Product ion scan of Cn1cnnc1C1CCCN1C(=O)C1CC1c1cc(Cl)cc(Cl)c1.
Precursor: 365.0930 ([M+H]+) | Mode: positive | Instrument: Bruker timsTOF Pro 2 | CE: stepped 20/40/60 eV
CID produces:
strong (>30%): 70.0654 84.0559 153.1141 178.0184 365.0935
medium (5-30%): 115.0549 149.0160 150.0237
Ion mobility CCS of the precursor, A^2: 193.9
